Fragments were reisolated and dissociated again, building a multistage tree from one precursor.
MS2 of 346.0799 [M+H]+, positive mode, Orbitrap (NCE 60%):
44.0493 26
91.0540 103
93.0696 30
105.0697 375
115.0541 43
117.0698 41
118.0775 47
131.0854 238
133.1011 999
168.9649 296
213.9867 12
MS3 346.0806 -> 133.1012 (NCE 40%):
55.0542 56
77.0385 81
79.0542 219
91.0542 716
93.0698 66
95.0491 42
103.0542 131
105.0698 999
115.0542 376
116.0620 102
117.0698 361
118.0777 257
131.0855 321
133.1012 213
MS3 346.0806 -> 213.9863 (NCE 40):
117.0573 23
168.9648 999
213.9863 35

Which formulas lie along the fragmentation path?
C18H21BrNO+ -(C8H8BrNO)-> C10H13+
C18H21BrNO+ -(C10H12)-> C8H9BrNO+
{"formula": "C18H20BrNO", "smiles": "Cc1ccc(C)c(C(C)NC(=O)Cc2ccc(Br)cc2)c1"}
